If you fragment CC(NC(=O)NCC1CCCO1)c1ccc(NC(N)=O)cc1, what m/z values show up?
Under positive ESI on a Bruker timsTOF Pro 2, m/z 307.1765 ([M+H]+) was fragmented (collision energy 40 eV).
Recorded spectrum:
'120.081': 1000
'102.092': 138
'85.065': 131
'163.086': 95
'103.055': 40
'84.081': 25
'146.060': 22
'67.055': 21
